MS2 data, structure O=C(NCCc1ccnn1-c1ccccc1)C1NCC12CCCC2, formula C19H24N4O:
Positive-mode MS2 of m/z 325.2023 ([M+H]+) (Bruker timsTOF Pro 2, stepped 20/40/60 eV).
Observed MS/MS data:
+++ [30-100%]: 109.0653 [C7H9O+],110.0970 [C7H12N+],171.0922 [C11H11N2+],188.1189 [C11H14N3+],325.2031 [C19H25N4O+]. ++ [5-30%]: 77.0386 [C6H5+],79.0543 [C6H7+],95.0860 [C7H11+],159.0923 [C10H11N2+],214.0977 [C12H12N3O+],296.1763 [C18H22N3O+],308.1758 [C19H22N3O+].
